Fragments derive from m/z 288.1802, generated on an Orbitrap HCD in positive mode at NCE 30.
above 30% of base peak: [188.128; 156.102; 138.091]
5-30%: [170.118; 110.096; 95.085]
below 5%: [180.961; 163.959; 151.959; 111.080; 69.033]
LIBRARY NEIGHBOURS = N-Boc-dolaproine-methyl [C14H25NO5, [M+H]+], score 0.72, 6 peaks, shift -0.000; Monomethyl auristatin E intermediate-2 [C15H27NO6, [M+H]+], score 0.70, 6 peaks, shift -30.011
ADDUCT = [M+H]+
FORMULA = C14H25NO5
RDBE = 3
SMILES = COC(C(C)C(=O)O)C1CCCN1C(=O)OC(C)(C)C
